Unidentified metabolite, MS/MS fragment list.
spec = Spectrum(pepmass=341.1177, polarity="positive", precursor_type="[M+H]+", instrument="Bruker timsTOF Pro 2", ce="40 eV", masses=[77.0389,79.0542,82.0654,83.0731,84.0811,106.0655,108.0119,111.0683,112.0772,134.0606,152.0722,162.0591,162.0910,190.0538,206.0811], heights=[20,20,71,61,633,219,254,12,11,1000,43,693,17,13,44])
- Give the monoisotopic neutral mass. 340.1093
- What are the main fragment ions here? 162.0591 C6H12NO2S+; 134.0606 C8H8NO+; 84.0811 C5H10N+
- Annotation, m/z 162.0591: C6H12NO2S+
- Anything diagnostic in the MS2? 84.0811 = tetrahydropyridinium (piperidine type)
- Composition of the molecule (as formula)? C15H20N2O5S
- What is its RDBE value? 7
- Candidate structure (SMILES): C1CC(C(=O)Nc2ccc(C(=O)O)c(C)c2)CCN1S(C)(=O)=O
- What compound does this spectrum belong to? 4-(1-methanesulfonylpiperidine-4-amido)-2-methylbenzoic acid
